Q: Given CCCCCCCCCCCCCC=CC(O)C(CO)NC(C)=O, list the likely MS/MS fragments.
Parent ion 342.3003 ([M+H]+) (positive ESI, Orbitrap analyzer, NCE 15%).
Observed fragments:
m/z	int	annotation
324.290	37	C20H38NO2+
306.279	57	C20H36NO+
294.280	16	C19H36NO+
282.279	4	C18H36NO+
265.253	5	C18H33O+
264.269	100	C18H34N+
252.269	4	C17H34N+
247.242	11	C18H31+
135.117	5	C10H15+
121.101	6	C9H13+
109.101	2	C8H13+
102.055	3	C4H8NO2+
95.086	3	C7H11+
93.070	2	C7H9+
81.070	2	C6H9+
79.054	3	C6H7+
67.054	2	C5H7+
60.044	9	C2H6NO+
